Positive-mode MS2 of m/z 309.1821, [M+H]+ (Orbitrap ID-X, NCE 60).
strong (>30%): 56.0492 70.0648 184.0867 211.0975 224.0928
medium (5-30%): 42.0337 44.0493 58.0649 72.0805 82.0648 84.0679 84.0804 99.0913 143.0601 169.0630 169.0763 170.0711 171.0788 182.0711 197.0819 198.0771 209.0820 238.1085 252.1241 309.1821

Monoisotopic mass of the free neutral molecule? 308.1749
Q: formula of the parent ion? C17H21N6+
Q: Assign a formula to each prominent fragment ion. 238.1085 C13H12N5+, 224.0928 C12H10N5+, 211.0975 C12H11N4+, 197.0819 C11H9N4+, 99.0913 C5H11N2+, 70.0648 C4H8N+, 58.0649 C3H8N+, 56.0492 C3H6N+
What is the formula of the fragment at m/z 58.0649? C3H8N+
Which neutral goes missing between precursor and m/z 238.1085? C4H9N
Top-ranked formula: C17H20N6
RDBE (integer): 11
Substructures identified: tertiary amine, aniline nitrogen, benzene ring, piperazine
Structural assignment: c1ccc2c(c1)N1CCN2c2nnc(N3CCN(C)CC3)cc21
